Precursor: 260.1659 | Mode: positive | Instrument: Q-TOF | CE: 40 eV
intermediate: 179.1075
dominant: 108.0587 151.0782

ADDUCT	[M+H-H2O]+
FORMULA	C16H23NO3
GROUPS	alcohol; methoxy; tertiary amine; benzene ring; pyrrolidine
SMILES	C1CC(O)(C2CC2)CN1Cc1cc(OC)cc(OC)c1
